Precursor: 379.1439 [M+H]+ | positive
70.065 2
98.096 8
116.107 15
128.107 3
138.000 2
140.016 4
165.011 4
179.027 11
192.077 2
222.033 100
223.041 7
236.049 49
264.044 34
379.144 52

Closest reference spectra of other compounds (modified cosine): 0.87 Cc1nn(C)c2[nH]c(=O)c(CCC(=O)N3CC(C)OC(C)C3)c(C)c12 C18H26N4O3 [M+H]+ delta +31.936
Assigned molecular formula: C17H22N4O4S
Write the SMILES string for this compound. CC1CN(C(=O)CSc2ccnc3c2c(=O)n(C)c(=O)n3C)CC(C)O1
Instrument: Orbitrap ID-X
Energy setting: NCE 20/30/60 merged
